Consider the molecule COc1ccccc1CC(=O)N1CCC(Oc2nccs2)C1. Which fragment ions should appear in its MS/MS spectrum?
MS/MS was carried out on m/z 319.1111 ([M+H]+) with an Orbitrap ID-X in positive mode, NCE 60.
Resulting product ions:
(121.064 | 16) (C8H9O+), (119.060 | 3), (109.064 | 4) (C7H9O+), (102.000 | 3) (C3H4NOS+), (93.070 | 3) (C7H9+), (91.054 | 9) (C7H7+), (70.065 | 100) (C4H8N+)
